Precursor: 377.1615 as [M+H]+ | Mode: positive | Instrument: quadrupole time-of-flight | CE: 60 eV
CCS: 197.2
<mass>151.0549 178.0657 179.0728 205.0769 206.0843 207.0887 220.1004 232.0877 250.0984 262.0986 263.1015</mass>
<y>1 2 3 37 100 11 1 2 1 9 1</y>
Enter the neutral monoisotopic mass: 376.1535. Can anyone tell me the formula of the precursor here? C21H21N4O3+. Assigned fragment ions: 262.0986 C16H12N3O+; 206.0843 C14H10N2+; 205.0769 C14H9N2+. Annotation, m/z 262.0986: C16H12N3O+. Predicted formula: C21H20N4O3. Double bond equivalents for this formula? 14. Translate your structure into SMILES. COCC(=O)NC1CN(C(=O)c2cc(-c3ccncc3)nc3ccccc23)C1.
